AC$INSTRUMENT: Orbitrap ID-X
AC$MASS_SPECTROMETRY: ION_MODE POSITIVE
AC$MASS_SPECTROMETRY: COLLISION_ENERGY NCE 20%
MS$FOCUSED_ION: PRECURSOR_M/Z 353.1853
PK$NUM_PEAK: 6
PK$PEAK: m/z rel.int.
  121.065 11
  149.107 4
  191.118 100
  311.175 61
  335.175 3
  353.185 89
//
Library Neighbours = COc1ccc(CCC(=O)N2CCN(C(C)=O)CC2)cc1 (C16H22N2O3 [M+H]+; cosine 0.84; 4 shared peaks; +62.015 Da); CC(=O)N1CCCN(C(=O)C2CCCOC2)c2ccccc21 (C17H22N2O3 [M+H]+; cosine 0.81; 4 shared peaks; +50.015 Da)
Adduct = [M+H]+
Formula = C21H24N2O3
Fragments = 311.175 C19H23N2O2+; 191.118 C11H15N2O+; 149.107 C9H13N2+; 121.065 C8H9O+
Neutral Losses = C2H2O (ketene) to 311.175
Smiles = COc1ccc(CCC(=O)Nc2ccc3c(c2)N(C(C)=O)CCC3)cc1
